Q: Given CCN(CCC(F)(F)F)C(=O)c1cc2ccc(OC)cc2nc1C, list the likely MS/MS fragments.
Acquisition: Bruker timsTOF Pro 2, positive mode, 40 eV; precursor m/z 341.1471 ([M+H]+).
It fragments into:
masses: [145.065, 157.052, 159.069, 172.076, 174.088, 200.071, 202.087, 341.147]
heights: [3, 4, 2, 100, 3, 74, 20, 6]
ann: [null, "C10H7NO+", null, null, null, "C12H10NO2+", "C12H12NO2+", "C17H20F3N2O2+"]
